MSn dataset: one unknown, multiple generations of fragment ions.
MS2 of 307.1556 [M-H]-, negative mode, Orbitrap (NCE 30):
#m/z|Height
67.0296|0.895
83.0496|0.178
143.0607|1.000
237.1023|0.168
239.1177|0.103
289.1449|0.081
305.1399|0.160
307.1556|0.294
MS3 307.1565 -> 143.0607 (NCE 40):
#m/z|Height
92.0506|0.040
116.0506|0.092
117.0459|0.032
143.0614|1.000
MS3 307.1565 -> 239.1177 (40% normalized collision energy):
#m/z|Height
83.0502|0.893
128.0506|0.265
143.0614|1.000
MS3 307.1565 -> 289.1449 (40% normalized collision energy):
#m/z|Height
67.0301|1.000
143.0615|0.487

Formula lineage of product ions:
C18H19N4O- -(C9H12N2O)-> C9H7N2-
C18H19N4O- -(C3H4N2)-> C15H15N2O-
C18H19N4O- -(H2O)-> C18H17N4-
Question: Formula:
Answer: C18H20N4O
Question: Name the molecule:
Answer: rac-(1R,2R)-4-[(1H-pyrazol-1-yl)methyl]-2-[(quinolin-4-yl)amino]cyclopentan-1-ol
Question: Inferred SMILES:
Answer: OC1CC(Cn2cccn2)CC1Nc1ccnc2ccccc12
